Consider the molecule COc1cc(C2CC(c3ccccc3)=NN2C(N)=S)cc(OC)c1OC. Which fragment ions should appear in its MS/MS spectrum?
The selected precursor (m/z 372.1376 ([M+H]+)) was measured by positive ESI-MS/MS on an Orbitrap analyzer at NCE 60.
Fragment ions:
mass/charge | 145.0762 | 238.0538 | 118.0653 | 178.0087 | 165.0550 | 205.0197 | 163.0393 | 220.0763 | 234.0918 | 178.0440 | 91.0544 | 75.0012 | 187.0329 | 157.0762 | 252.1025 | 194.0273 | 266.0821 | 104.0496 | 211.0429 | 95.0492
Intensity | 100 | 21 | 20 | 18 | 11 | 9 | 8 | 8 | 8 | 6 | 6 | 6 | 6 | 5 | 5 | 5 | 5 | 5 | 5 | 5
